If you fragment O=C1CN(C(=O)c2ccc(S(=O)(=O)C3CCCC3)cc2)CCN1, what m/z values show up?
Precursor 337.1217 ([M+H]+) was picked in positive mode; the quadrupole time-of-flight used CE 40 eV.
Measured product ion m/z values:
280.1014 195
237.0600 115
223.0557 99
214.0344 55
212.0384 999
209.0173 50
194.0260 87
181.0185 59
180.0120 70
168.9959 289
151.9936 607
147.0689 502
123.9984 46
121.0294 353
104.0265 49
69.0698 51
Collision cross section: 188.1
